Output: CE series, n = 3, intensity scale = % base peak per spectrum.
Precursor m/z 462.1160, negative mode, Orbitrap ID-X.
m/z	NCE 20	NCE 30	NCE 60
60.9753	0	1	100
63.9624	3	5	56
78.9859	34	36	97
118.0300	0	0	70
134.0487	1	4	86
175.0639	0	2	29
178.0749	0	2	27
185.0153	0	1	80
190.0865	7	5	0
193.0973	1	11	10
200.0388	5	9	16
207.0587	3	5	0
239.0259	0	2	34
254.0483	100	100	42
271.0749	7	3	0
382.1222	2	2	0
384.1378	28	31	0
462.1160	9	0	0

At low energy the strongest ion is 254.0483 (C11H12NO4S-), but at high energy 60.9753 (CHOS-) outgrows it.
Question: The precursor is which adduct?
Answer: [M-H]-
Question: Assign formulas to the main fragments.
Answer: 384.1378 C20H22N3O3S-; 254.0483 C11H12NO4S-; 200.0388 C8H10NO3S-; 193.0973 C10H13N2O2-; 185.0153 C7H7NO3S-; 178.0749 C9H10N2O2-; 175.0639 C10H9NO2-; 134.0487 C7H6N2O-
Question: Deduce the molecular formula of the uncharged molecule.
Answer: C21H25N3O5S2
Question: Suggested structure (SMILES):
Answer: c1cc(C=NNC(=O)C(C)N(c2ccc(OC)cc2)S(C)(=O)=O)ccc1OC1CSC1
Question: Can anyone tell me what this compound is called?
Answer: N-(4-methoxyphenyl)-N-(1-methyl-2-oxo-2-{2-[4-(3-thietanyloxy)benzylidene]hydrazino}ethyl)methanesulfonamide
